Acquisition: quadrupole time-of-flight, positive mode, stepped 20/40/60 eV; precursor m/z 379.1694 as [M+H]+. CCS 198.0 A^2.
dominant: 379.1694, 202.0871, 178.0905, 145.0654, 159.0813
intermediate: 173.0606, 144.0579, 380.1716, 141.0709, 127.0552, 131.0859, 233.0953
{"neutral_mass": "378.1613", "precursor_ion": "C19H27N2O4S+", "fragments": "202.0871 C12H12NO2+, 178.0905 C7H16NO2S+, 173.0606 C11H9O2+, 159.0813 C11H11O+, 145.0654 C10H9O+", "formula": "C19H26N2O4S", "rdbe": "8", "smiles": "CS(=O)(=O)C1CCC(NC(=O)N2CC=C(c3ccc(O)cc3)CC2)CC1", "name": "4-(4-hydroxyphenyl)-N-(4-methanesulfonylcyclohexyl)-1,2,3,6-tetrahydropyridine-1-carboxamide"}
